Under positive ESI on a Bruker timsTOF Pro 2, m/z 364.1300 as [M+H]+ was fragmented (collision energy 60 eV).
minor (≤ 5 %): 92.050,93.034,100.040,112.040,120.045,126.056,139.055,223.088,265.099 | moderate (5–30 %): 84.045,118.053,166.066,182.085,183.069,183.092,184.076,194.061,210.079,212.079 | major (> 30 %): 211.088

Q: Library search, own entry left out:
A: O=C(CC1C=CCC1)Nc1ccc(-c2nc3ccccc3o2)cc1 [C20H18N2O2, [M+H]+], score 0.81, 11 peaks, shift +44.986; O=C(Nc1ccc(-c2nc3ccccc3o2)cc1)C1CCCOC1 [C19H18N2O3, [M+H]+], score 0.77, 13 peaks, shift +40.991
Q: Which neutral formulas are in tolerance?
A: C20H17N3O4 (+2.3 ppm), C11H27FN3O3PS2 (+3.2 ppm), C11H22N7O3PS (-4.2 ppm), C12H24ClF2N3O3S (+8.9 ppm); 95 CHNOPSFCl formulas within 10 ppm
Q: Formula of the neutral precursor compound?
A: C20H17N3O4
Q: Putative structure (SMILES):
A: O=C(CCN1C(=O)CCC1=O)Nc1ccc(-c2nc3ccccc3o2)cc1
